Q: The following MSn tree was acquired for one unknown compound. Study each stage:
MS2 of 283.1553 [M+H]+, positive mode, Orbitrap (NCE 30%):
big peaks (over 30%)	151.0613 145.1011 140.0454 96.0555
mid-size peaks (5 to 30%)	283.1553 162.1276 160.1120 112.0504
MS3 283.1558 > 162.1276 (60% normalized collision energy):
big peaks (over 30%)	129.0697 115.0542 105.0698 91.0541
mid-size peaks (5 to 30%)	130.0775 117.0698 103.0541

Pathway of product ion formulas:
C16H19N4O+ -(C5H3N3O)-> C11H16N+
{"formula": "C16H18N4O", "smiles": "Cc1ccccc1C1CCN(C(=O)c2nccnc2N)C1"}
